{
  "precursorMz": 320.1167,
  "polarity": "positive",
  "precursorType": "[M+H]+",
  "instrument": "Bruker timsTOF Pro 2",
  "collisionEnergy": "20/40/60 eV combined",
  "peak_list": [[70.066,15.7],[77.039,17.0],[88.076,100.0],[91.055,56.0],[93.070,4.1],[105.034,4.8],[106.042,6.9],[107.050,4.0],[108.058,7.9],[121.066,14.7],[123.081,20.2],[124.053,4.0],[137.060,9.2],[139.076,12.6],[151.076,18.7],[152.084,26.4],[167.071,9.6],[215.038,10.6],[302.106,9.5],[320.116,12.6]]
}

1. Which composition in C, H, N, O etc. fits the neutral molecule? C13H21NO6S
2. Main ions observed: 152.084 C9H12O2+; 91.055 C7H7+; 88.076 C4H10NO+
3. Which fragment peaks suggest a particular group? 77.039 = phenyl
4. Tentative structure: COc1cc(S(=O)(=O)N(CCO)CCO)c(OC)cc1C
5. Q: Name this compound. N,N-bis(2-hydroxyethyl)-2,5-dimethoxy-4-methylbenzene-1-sulfonamide
